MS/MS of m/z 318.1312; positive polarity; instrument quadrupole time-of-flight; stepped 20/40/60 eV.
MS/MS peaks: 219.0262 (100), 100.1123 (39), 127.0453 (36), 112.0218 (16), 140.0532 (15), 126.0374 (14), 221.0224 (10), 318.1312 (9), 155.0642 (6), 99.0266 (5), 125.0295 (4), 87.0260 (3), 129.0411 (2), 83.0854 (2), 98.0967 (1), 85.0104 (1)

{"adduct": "[M+H]+", "neutral_mass": "317.1232", "candidate_formulas": "C13H23N3O2S2 (+2.4 ppm), C13H18ClF2N5 (+6.4 ppm), C10H25Cl2N5S (+9.9 ppm); 44 CHNOPSFCl formulas within 10 ppm", "formula": "C13H23N3O2S2", "fragments": "219.0262 C7H11N2O2S2+; 127.0453 C6H9NS+; 100.1123 C6H14N+", "groups": "sulfonamide, piperidine, thiazole", "smiles": "CCc1cnc(CCNS(=O)(=O)N2CCCC(C)C2)s1"}
